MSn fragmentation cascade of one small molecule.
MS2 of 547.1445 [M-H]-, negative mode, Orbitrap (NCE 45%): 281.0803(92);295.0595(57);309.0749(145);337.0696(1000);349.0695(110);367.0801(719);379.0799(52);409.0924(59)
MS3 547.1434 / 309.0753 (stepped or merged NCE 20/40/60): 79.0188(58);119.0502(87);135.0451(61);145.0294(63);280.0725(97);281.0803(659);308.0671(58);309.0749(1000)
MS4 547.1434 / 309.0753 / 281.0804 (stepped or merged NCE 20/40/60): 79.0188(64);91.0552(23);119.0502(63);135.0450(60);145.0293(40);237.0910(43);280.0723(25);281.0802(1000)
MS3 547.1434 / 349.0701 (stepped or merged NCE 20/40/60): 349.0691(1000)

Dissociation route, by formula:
C26H27O13-, minus C8H14O8 gives C18H13O5-, minus CO gives C17H13O4-
C26H27O13-, minus C6H14O7 gives C20H13O6-
Top-ranked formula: C26H28O13
Predicted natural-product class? Shikimates and Phenylpropanoids > Flavonoids
Identity: Chrysin 6-C-glucoside 8-C-arabinoside
SMILES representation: O=c1cc(-c2ccccc2)oc2c(C3OCC(O)C(O)C3O)c(O)c(C3OC(CO)C(O)C(O)C3O)c(O)c12
Literature-reported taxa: Scutellaria baicalensis
